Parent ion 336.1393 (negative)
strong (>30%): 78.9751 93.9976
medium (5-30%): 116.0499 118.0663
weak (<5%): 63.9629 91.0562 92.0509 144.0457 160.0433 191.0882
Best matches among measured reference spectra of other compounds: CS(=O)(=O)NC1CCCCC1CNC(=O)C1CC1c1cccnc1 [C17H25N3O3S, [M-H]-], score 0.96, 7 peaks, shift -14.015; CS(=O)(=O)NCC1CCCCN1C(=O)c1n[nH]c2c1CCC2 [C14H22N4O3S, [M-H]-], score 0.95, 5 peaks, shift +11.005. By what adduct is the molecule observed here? [M-H]-. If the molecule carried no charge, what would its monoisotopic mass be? 337.1460. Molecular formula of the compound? C16H23N3O3S. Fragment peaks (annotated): 118.0663 C8H8N-, 116.0499 C8H6N-, 93.9976 CH4NO2S-, 78.9751 HNO2S-. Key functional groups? amide; sulfonamide; pyridine. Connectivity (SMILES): c1ccncc1C1CC1C(=O)NCC1CCCC1NS(C)(=O)=O. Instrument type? Bruker timsTOF Pro 2. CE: 60 eV. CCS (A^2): 180.1.
